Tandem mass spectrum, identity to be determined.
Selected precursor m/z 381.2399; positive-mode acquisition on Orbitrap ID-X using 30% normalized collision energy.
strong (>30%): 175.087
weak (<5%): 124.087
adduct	[M+H]+
formula	C21H28N6O
rdbe	11
smiles	O=C(c1ccc(NCC2CC2)nc1)N1CCCCC1c1nnc2n1CCCC2
